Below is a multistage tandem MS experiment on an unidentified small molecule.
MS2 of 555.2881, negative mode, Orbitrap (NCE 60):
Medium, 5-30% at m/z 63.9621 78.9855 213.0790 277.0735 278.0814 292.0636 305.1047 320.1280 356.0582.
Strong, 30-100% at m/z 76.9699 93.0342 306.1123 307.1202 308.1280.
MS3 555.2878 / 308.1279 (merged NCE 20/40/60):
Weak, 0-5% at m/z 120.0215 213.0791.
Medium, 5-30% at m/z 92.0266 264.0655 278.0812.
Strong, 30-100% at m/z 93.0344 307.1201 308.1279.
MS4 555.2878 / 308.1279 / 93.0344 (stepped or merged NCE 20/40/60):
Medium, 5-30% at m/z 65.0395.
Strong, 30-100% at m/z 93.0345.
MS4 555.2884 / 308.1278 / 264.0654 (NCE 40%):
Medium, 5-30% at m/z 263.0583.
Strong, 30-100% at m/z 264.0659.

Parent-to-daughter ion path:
C31H43N2O5S-, minus C12H25NO2S gives C19H18NO3-, minus C13H13NO2 gives C6H5O-
C31H43N2O5S-, minus C12H25NO2S gives C19H18NO3-, minus C3H8 gives C16H10NO3-
adduct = [M-H]-
formula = C31H44N2O5S
class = Carbonyl compounds
name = Dronedarone
smiles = CCCCc1oc2ccc(NS(C)(=O)=O)cc2c1C(=O)c1ccc(OCCCN(CCCC)CCCC)cc1
